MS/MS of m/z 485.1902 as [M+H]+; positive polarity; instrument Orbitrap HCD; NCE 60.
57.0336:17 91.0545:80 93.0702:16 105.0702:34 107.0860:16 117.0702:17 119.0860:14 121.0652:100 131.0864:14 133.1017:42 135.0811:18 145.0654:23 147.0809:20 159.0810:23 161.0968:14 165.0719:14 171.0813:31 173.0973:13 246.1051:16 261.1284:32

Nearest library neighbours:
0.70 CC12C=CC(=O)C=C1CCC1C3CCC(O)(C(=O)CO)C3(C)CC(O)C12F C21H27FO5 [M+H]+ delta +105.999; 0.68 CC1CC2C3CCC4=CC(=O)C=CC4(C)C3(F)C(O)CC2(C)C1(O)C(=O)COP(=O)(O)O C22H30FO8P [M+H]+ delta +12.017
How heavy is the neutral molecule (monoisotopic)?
484.1828
Possible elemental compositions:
C25H31ClF2O5 (+0.2 ppm), C16H31Cl2FN10S (+2.9 ppm), C26H26F2N2O5 (+4.0 ppm); 160 CHNOPSFCl formulas within 5 ppm
Assigned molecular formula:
C25H31ClF2O5
Fragment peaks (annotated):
261.1284 C16H18FO2+, 159.0810 C11H11O+, 147.0809 C10H11O+, 133.1017 C10H13+, 121.0652 C8H9O+, 117.0702 C9H9+, 105.0702 C8H9+, 91.0545 C7H7+
Chemical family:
Lipids and lipid-like molecules > Steroids and steroid derivatives > Pregnane steroids
Which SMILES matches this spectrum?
CC12CC(O)C3(F)C(CC(F)C4=CC(=O)C=CC43C)C1CC(C)C2(OC(=O)CC)C(=O)CCl
Which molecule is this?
Halobetasol propionate
